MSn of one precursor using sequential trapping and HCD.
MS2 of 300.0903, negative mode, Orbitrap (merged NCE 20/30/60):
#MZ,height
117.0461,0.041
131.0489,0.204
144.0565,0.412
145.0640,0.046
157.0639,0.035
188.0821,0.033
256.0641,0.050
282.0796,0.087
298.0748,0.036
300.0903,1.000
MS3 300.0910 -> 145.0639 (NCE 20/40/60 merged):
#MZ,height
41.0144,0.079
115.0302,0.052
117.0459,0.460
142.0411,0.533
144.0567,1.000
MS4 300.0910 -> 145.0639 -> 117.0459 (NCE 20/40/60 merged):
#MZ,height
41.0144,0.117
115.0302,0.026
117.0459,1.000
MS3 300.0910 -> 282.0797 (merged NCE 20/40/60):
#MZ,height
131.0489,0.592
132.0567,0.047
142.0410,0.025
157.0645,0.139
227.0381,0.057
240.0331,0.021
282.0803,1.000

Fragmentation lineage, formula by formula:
C16H15ClN3O- -(C8H8ClO)-> C8H7N3- -(CH2N)-> C7H5N2-
C16H15ClN3O- -(H2O)-> C16H13ClN3-
What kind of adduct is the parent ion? [M-H]-. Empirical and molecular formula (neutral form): C16H16ClN3O. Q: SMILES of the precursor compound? OCCNc1nc2ccccc2n1Cc1cccc(Cl)c1.
